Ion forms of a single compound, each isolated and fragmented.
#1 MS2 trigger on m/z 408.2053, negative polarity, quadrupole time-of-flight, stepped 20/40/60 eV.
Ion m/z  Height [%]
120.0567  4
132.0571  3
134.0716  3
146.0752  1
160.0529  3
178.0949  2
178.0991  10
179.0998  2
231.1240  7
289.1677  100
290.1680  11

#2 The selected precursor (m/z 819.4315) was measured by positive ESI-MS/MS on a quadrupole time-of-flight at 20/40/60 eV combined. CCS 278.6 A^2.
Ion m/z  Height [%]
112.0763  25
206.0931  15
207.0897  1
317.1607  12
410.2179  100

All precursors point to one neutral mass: 409.2126 from 408.2053 as [M-H]-, 409.2121 from 819.4315 as [2M+H]+.
{"formula": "C22H27N5O3", "fragments": "from the [2M+H]+ precursor, 410.2179 C22H28N5O3+, 317.1607 C16H21N4O3+, 206.0931 C10H12N3O2+, 112.0763 C6H10NO+", "smiles": "O=C(Nc1ccc(N2CCOCC2)nc1)C1CCN(C(=O)Nc2ccccc2)CC1", "name": "N4-[6-(morpholin-4-yl)pyridin-3-yl]-N1-phenylpiperidine-1,4-dicarboxamide"}
